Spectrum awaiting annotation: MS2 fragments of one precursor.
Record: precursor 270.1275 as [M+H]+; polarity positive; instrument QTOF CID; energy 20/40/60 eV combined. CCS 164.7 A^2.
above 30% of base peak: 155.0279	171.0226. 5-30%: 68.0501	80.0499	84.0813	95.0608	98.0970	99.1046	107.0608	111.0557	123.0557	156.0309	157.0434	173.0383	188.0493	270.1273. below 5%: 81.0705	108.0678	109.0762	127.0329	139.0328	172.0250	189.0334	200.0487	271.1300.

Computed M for [M+H]+: 270.1275 - 1.0073 = 269.1202
10 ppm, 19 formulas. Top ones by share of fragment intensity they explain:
C10H13F2N7 +0.6 ppm, 52%
C12H19N3O2S +1.6 ppm, 91%
C7H20ClN7S +4.8 ppm, 52%
Unlike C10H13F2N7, C12H19N3O2S can explain m/z 127.0329, namely as C5H7N2S+.
Looks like C12H19N3O2S is the answer: fragments fit, +1.6 ppm, RDBE 5.
Going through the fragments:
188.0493 C6H10N3O2S+, loss of C6H10
173.0383 C6H9N2O2S+, loss of C6H11N
171.0226 C6H7N2O2S+, loss of C6H13N
155.0279 C6H7N2OS+, loss of C6H13NO
107.0608 C6H7N2+, loss of C6H13NO2S
99.1046 C6H13N+, loss of C6H7N2O2S
98.0970 C6H12N+, loss of C6H8N2O2S
95.0608 C5H7N2+, loss of C7H13NO2S
84.0813 C5H10N+, loss of C7H10N2O2S
Substructures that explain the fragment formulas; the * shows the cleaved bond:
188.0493 *NS(=O)(=O)c1cnc2n1CCC2
173.0383 *S(=O)(=O)c1cnc2n1CCC2
171.0226 *S(=O)(=O)c1cnc2n1CCC2
107.0608 *c1cnc2n1CCC2
With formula C12H19N3O2S, the structure that explains the spectrum is CC(C)C1(NS(=O)(=O)c2cnc3n2CCC3)CC1.
